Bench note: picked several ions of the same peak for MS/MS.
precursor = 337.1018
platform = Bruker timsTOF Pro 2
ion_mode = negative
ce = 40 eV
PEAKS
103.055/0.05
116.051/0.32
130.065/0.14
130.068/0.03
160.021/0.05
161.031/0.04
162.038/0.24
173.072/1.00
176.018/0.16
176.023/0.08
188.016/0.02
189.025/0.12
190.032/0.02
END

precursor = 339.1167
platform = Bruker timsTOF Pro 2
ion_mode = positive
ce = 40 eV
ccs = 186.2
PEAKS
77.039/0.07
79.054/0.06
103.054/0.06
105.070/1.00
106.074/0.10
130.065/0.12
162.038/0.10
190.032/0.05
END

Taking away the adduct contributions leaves 338.1091 from 337.1018 as [M-H]-, 338.1094 from 339.1167 as [M+H]+.
FORMULA	C19H18N2O2S
FRAGMENTS	from the [M-H]- precursor, 189.025 C10H7NOS-, 176.018 C9H6NOS-, 162.038 C9H8NS-, 130.065 C9H8N-, 116.051 C8H6N-
SMILES	Cc1ccccc1CNC(=O)Cn1cc(-c2ccccc2)sc1=O
